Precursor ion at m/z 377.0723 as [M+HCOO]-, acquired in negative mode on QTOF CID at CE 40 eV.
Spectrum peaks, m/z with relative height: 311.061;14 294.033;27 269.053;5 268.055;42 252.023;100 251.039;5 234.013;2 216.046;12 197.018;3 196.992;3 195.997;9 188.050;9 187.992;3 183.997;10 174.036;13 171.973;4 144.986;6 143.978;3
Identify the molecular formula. C14H15ClF2N2O3. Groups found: amide; alcohol; benzene ring; piperidine; aryl fluoride; aryl chloride. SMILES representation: Clc1c(F)ccc(C(=O)N2CCCC(O)(CC(N)=O)C2)c1F. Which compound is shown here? 2-[1-(3-chloro-2,4-difluorobenzoyl)-3-hydroxypiperidin-3-yl]acetamide.
